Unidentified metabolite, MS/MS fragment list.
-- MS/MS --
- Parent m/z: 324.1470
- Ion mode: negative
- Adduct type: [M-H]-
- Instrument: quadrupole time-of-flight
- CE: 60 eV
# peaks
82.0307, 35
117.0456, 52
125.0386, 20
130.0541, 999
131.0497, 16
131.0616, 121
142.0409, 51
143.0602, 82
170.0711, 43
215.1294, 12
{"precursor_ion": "C17H18N5O2-", "formula": "C17H19N5O2", "rdbe": "11", "smiles": "Cc1cc(C(=O)N2CCN(Cc3nc4ccccc4[nH]3)CC2)on1"}
